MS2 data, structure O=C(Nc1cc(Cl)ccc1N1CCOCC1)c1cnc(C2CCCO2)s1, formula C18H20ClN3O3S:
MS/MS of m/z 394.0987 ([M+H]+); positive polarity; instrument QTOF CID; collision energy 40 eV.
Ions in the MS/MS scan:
82.0289=4|110.0603=31|154.0327=100|182.0277=53
Collision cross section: 194.6
